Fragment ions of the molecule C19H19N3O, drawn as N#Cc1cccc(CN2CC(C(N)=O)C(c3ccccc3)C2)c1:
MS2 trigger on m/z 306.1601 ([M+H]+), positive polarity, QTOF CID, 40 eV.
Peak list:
mz,intensity,formula
89.0396,8,C7H5+
116.0501,100,C8H6N+
117.0706,11,C9H9+
127.0550,16,C10H7+
129.0702,6,C10H9+
144.0820,7,C10H10N+
145.0662,17,C10H9O+
172.0768,4,C11H10NO+
Ion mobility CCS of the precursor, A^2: 179.0
